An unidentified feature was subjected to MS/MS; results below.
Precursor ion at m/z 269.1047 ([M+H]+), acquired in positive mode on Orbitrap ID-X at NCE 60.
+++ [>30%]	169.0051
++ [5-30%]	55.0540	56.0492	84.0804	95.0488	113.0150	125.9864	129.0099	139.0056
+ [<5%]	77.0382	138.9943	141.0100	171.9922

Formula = C13H17ClN2O2
Smiles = COc1cc(Cl)ccc1C(=O)NC1CCNCC1
